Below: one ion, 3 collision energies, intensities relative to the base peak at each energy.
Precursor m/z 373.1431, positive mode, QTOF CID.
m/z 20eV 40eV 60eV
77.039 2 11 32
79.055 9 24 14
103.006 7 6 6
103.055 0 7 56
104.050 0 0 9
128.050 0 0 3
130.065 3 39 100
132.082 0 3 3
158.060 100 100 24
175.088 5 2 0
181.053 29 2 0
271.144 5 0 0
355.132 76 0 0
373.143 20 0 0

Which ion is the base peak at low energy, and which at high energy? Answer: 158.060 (C10H8NO+) and 130.065 (C9H8N+), respectively.
Question: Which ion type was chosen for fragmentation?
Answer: [M+H]+
Question: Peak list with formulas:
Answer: 355.132 C19H20ClN4O+, 181.053 C9H10ClN2+, 158.060 C10H8NO+, 130.065 C9H8N+, 103.055 C8H7+, 79.055 C6H7+, 77.039 C6H5+
Question: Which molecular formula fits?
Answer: C19H21ClN4O2
Question: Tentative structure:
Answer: Cc1cc(C#N)cc(C)c1C(=O)NC1CC(Cn2cc(Cl)cn2)CC1O
